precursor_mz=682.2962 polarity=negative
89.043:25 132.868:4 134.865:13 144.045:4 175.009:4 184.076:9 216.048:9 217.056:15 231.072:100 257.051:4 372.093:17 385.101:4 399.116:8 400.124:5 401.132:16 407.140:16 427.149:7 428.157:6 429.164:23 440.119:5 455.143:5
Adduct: [M+HCOO]-
Formula: C38H43N3O4S
Precursor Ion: C39H44N3O6S-
Smiles: c1(-c2ccc(Cn3c(CC(C)(C)C(=O)O)c(SC(C)(C)C)c4cc(OCc5ccc(C)cn5)ccc43)cc2)ccc(OCC)nc1
Name: Fiboflapon
Instrument: Orbitrap ID-X
Collision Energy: 60% (normalized)
